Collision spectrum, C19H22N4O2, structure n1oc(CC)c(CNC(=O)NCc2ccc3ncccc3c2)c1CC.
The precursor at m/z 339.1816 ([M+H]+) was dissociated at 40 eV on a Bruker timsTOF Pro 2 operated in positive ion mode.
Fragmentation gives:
185.0723 100 C11H9N2O+
143.0738 14 C10H9N+
142.0663 9 C10H8N+
159.0927 6 C10H11N2+
138.0924 3 C8H12NO+
110.0608 2 C6H8NO+
Collision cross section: 175.2
